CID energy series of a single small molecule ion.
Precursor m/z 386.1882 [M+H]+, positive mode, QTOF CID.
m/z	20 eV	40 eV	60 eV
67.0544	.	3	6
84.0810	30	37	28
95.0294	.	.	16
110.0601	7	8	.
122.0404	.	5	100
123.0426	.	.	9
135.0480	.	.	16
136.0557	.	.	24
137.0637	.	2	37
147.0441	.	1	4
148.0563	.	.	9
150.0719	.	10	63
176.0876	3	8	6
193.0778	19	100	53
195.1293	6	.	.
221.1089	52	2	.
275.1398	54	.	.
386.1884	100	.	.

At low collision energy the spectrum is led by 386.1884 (C21H25FN3O3+); at high energy, 122.0404 (C7H5FN+) takes over.
{"fragments": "275.1398 C15H19N2O3+; 221.1089 C12H14FN2O+; 193.0778 C10H10FN2O+; 150.0719 C9H9FN+; 137.0637 C8H8FN+; 136.0557 C8H7FN+; 135.0480 C8H6FN+; 122.0404 C7H5FN+", "formula": "C21H24FN3O3", "smiles": "O=C(NCC1COc2ccccc2O1)N1CCC(Nc2ccc(F)cc2)CC1"}
